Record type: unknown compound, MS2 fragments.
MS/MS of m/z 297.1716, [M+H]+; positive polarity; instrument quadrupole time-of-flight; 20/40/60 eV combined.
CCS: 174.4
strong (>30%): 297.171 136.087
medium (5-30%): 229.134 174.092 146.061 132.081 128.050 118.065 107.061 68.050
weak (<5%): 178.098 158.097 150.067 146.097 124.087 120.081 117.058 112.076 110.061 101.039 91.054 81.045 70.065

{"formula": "C17H20N4O", "smiles": "O=C(CCN1CC(n2cccn2)C1)N1CCc2ccccc21", "name": "1-(2,3-dihydro-1H-indol-1-yl)-3-[3-(1H-pyrazol-1-yl)azetidin-1-yl]propan-1-one"}
